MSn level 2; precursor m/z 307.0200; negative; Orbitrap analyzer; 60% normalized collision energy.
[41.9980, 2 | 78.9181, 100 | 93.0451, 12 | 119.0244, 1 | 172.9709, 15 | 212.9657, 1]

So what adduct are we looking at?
[M-H]-
What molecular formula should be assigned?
C12H13BrN4O
Proposed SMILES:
Cc1nn(CC(=O)Nc2cccnc2)c(C)c1Br
